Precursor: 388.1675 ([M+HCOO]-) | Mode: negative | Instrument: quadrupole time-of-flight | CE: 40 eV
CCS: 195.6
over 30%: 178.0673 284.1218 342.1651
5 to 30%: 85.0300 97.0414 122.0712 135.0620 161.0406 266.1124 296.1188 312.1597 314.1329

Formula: C19H22FN3O2
Fragments: 342.1651 C19H21FN3O2-, 284.1218 C16H15FN3O-, 178.0673 C10H9FNO-
Neutral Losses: CH2O2 (formic acid from the adduct) to 342.1651
Smiles: CCn1ccnc1C1OCCC1NC(=O)C1CC1c1ccc(F)cc1
Name: (1R,2R)-N-[(2S,3S)-2-(1-ethyl-1H-imidazol-2-yl)oxolan-3-yl]-2-(4-fluorophenyl)cyclopropane-1-carboxamide
